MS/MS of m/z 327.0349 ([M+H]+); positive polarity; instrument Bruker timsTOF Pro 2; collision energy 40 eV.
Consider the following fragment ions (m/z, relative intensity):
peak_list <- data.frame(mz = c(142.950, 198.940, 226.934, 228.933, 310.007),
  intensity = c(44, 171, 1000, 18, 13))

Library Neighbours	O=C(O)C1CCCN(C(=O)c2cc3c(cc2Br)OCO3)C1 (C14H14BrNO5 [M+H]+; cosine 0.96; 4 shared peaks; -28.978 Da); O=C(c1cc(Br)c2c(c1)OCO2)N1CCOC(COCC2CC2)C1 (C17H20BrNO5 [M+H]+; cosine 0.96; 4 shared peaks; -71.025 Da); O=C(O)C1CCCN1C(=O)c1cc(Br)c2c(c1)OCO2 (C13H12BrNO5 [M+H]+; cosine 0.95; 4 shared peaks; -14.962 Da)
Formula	C13H15BrN2O3
Fragments	226.934 C8H4BrO3+, 198.940 C7H4BrO2+, 142.950 C5H4Br+
Smiles	NC1CCCN(C(=O)c2cc(Br)c3c(c2)OCO3)C1
